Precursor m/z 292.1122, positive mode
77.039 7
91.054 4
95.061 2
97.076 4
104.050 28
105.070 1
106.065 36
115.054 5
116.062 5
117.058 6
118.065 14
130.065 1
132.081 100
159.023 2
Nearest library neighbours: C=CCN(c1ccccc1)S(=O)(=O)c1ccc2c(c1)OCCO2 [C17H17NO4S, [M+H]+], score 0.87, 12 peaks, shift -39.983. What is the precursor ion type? [M+H]+. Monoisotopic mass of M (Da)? 291.1041. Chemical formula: C14H17N3O2S. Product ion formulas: 132.081 C9H10N+; 106.065 C7H8N+; 104.050 C7H6N+. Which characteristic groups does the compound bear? aniline nitrogen, sulfonamide, benzene ring, imidazole. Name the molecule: 1,2-dimethyl-N-phenyl-N-(prop-2-en-1-yl)-1H-imidazole-4-sulfonamide. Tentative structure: c1(C)nc(S(=O)(=O)N(CC=C)c2ccccc2)cn1C. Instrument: Bruker timsTOF Pro 2. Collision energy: 40 eV. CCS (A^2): 165.3.
